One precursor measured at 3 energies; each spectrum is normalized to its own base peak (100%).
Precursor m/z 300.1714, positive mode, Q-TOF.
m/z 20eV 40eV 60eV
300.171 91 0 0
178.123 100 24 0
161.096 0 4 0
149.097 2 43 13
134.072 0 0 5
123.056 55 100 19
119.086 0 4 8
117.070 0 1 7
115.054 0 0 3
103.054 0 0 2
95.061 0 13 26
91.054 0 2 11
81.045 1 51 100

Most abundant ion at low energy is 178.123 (C11H16NO+); at high energy it is 81.045 (C4H5N2+).
1. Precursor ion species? [M+H]+
2. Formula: C17H21N3O2
3. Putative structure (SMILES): COc1ccc2c(c1)CCN(C(=O)CCc1ncc[nH]1)CC2
